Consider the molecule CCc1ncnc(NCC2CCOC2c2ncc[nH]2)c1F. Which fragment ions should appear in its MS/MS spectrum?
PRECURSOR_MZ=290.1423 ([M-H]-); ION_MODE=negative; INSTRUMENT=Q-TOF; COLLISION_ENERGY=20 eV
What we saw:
mz[137.072]=100 (C7H9N2O-), mz[107.062]=57 (C6H7N2-), mz[119.062]=9 (C7H7N2-), mz[290.143]=9 (C14H17FN5O-), mz[140.063]=6 (C6H7FN3-)
CCS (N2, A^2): 169.1
